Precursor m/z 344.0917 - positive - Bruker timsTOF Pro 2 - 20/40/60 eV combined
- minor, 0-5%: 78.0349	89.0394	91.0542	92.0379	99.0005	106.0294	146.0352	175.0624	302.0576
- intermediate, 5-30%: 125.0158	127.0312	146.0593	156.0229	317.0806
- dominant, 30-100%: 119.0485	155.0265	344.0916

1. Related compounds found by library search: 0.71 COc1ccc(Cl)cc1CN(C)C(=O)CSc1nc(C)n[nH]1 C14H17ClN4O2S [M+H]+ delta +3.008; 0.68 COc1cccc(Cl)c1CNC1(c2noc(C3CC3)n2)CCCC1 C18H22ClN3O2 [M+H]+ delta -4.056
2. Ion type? [M+H]+
3. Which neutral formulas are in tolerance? C16H14ClN5O2 (+2.4 ppm), C13H18Cl2F3N3 (+4.2 ppm), C19H12F3NO2 (+7.0 ppm), C13H24Cl2NO3P (-7.8 ppm), C18H17NO4S (-9.9 ppm); 87 CHNOPSFCl formulas within 10 ppm
4. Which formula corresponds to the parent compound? C16H14ClN5O2
5. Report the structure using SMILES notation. COc1ccc(Cl)cc1CNC(=O)c1ccnc(-n2cncn2)c1
6. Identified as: N-[(5-chloro-2-methoxyphenyl)methyl]-2-(1H-1,2,4-triazol-1-yl)pyridine-4-carboxamide
